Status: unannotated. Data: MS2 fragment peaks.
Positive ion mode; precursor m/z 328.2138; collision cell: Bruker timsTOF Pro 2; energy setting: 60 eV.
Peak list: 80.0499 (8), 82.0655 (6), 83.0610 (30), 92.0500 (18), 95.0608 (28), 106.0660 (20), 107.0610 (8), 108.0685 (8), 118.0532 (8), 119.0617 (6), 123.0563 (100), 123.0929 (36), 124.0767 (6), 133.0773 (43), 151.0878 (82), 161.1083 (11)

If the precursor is [M+H]+, then M = 328.2138 - 1.0073 = 327.2065 Da.
There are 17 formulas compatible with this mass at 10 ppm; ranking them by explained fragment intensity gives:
C15H26FN5O2 -1.6 ppm, 100%
C18H25N5O +1.9 ppm, 100%
C16H30N3O2P -3.2 ppm, 100%
C15H29N5OS -8.4 ppm, 100%
C17H30ClN3O -3.7 ppm, 84%
Tied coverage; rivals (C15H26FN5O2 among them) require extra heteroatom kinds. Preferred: C18H25N5O, +1.9 ppm, RDBE 9.
Peak-by-peak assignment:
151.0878 C8H11N2O+, loss of C10H15N3
133.0773 C8H9N2+, loss of C10H17N3O
123.0929 C7H11N2+, loss of C11H15N3O
123.0563 C6H7N2O+, loss of C12H19N3
106.0660 C7H8N+, loss of C11H18N4O
95.0608 C5H7N2+, loss of C13H19N3O
83.0610 C4H7N2+, loss of C14H19N3O
Here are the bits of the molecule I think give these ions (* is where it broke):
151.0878 *C(=O)c1cn(C)nc1C(C)C
123.0929 *c1cn(C)nc1C(C)C
123.0563 *C(=O)Nc1ccc(*)cn1
95.0608 *Nc1ccc(*)cn1
Formula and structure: C18H25N5O; n1(C)cc(C(=O)Nc2ccc(N3CCCCC3)cn2)c(C(C)C)n1
